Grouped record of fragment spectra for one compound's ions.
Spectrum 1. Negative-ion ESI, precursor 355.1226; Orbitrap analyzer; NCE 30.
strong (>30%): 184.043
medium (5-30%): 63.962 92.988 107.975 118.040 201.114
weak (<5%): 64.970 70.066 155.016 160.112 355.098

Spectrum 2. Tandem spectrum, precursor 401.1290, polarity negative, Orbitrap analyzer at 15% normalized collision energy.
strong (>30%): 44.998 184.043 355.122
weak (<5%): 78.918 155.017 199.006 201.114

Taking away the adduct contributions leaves 356.1299 from 355.1226 as [M-H]-; 356.1308 from 401.1290 as [M+HCOO]-.
Molecular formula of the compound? C18H20N4O2S. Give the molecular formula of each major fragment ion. from the [M-H]- precursor, 201.114 C11H13N4-, 184.043 C8H10NO2S-, 118.040 C6H4N3-, 92.988 CH3NO2S-, 63.962 O2S-. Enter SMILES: CN(C1CCN(c2ccc(C#N)nc2)C1)S(=O)(=O)Cc1ccccc1.
